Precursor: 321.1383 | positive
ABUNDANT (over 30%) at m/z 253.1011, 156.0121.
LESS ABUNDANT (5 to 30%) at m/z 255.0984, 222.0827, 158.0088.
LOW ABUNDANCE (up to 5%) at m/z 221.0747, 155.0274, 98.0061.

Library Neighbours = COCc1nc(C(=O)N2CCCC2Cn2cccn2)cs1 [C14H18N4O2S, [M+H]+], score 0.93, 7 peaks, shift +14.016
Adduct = [M+H]+
Candidate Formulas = C15H20N4O2S (+1.0 ppm), C11H23ClF2N2O4 (-1.3 ppm), C22H21Cl (-6.7 ppm), C17H18F2N2O2 (-8.2 ppm); 48 CHNOPSFCl formulas within 10 ppm
Formula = C15H20N4O2S
Fragments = 253.1011 C12H17N2O2S+, 222.0827 C11H14N2OS+, 156.0121 C6H6NO2S+
Rdbe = 8
Groups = amide; methoxy; piperidine; pyrazole; thiazole
Smiles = COCc1nc(C(=O)N2CCCCC2Cn2cccn2)cs1
Instrument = Bruker timsTOF Pro 2
Collision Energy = 40 eV
Ccs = 173.4
